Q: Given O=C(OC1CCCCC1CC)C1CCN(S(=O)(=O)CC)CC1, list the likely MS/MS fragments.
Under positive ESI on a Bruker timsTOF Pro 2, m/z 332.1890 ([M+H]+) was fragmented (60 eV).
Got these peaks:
strong (>30%): 82.0665 [C5H8N+] 84.0820 [C5H10N+]
medium (5-30%): 80.0505 [C5H6N+] 112.0768 [C6H10NO+] 128.0711 [C6H10NO2+] 130.0876 [C6H12NO2+]
weak (<5%): 69.0717 [C5H9+] 94.0665 [C6H8N+] 100.0398 122.0280 [C3H8NO2S+]
Collision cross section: 186.2
